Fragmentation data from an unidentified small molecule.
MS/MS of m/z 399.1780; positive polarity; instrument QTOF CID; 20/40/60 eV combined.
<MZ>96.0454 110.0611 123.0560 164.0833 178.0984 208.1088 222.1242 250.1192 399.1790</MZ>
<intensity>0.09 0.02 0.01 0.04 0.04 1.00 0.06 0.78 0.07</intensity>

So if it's [M+H]+, the molecule itself is 399.1780 - 1.0073 = 398.1707 Da.
Of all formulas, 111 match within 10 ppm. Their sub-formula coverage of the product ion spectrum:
C19H22N6O4 +1.2 ppm, 100%
C16H23FN6O5 -1.7 ppm, 100%
C19H30N2O3S2 +2.4 ppm, 100%
Tie-break: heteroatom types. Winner C19H22N6O4 (+1.2 ppm, RDBE 12); runner-up C16H23FN6O5 needs more element kinds.
Peak-by-peak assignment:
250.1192 C12H16N3O3+, loss of C7H7N3O
222.1242 C11H16N3O2+, loss of C8H7N3O2
208.1088 C10H14N3O2+, loss of C9H9N3O2
178.0984 C9H12N3O+, loss of C10H11N3O3
164.0833 C8H10N3O+, loss of C11H13N3O3
Structural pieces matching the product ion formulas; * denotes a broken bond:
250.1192 *C(=O)CCc1c(C)nc(N2CCOCC2)[nH]c1=O
222.1242 *CCc1c(C)nc(N2CCOCC2)[nH]c1=O
208.1088 *Cc1c(C)nc(N2CCOCC2)[nH]c1=O
Note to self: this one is Cc1nc(N2CCOCC2)[nH]c(=O)c1CCC(=O)Nc1ccc2[nH]c(=O)[nH]c2c1, C19H22N6O4.
